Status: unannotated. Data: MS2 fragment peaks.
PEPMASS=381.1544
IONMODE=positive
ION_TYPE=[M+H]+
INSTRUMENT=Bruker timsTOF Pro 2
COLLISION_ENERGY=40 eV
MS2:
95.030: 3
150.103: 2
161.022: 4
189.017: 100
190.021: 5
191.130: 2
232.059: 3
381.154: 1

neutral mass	380.1460
precursor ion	C18H20F3N4O2+
formula	C18H19F3N4O2
groups	amide; benzene ring; piperazine; pyrimidine; trifluoromethyl
smiles	Cc1cc(C)nc(N2CCN(C(=O)c3ccc(OC(F)(F)F)cc3)CC2)n1
